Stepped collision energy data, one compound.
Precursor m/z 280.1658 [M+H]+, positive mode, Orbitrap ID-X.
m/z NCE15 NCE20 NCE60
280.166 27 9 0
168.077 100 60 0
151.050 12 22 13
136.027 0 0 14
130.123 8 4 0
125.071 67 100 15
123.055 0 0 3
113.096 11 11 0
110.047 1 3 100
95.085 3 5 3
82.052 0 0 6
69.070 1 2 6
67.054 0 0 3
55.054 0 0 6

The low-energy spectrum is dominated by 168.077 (C7H10N3O2+), the high-energy spectrum by 110.047 (C5H6N2O+).
Question: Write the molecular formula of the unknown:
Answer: C14H21N3O3
Question: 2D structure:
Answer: CCC1(NC(=O)Nc2cccnc2OC)CCOCC1
